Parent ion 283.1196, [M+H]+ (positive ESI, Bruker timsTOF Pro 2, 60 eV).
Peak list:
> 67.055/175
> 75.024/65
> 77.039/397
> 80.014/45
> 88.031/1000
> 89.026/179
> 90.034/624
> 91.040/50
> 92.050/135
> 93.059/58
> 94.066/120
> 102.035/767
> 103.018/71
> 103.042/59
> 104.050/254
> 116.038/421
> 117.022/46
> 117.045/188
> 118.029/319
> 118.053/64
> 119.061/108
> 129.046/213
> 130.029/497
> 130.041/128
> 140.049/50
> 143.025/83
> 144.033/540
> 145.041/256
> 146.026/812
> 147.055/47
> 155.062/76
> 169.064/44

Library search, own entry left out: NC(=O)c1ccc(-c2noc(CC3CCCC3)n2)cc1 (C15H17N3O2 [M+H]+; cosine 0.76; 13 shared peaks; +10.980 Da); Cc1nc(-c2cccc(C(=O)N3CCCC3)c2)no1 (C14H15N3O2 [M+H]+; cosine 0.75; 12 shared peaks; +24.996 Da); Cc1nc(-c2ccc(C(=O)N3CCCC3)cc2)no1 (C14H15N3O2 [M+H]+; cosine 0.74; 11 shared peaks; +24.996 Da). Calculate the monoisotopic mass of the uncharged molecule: 282.1117. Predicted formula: C15H14N4O2. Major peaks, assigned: 144.033 C8H4N2O+, 130.029 C8H4NO+, 118.029 C7H4NO+, 116.038 C7H4N2+, 102.035 C7H4N+, 90.034 C6H4N+, 88.031 C7H4+, 77.039 C6H5+. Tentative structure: N#CC1(c2nc(-c3ccc(C(N)=O)cc3)no2)CCCC1.
